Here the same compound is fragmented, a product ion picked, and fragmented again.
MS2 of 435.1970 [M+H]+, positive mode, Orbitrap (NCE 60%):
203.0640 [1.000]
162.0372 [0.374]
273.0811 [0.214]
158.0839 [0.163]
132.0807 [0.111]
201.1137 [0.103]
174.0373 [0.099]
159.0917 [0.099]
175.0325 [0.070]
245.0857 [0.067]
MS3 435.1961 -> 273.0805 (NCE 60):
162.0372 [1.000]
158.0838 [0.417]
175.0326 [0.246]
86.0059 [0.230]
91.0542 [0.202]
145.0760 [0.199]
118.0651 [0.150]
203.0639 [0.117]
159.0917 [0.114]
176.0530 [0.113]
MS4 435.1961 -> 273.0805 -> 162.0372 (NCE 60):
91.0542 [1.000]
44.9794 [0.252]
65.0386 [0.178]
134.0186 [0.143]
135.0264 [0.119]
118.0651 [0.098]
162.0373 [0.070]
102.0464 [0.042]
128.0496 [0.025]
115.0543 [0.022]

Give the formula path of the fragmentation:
C23H27N6OS+ -(C10H14N2)-> C13H13N4OS+
1. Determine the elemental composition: C23H26N6OS
2. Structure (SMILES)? Cc1ccc(N2CCn3c(SCC(=O)N4CCN(c5ccccc5)CC4)nnc32)cc1
